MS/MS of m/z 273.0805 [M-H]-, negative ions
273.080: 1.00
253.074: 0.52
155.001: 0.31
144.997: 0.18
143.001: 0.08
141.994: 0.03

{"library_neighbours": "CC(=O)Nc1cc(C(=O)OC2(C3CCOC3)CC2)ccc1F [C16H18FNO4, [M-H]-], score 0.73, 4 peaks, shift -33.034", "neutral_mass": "274.0884", "formula": "C12H16ClFN2O2", "precursor_ion": "C12H15ClFN2O2-", "fragments": "253.074 C12H14ClN2O2-, 144.997 C5H3ClFN2-", "smiles": "O1CCC(O)(CCNc2c(F)cncc2Cl)CC1", "instrument": "Orbitrap ID-X", "collision_energy": "20% (normalized)"}
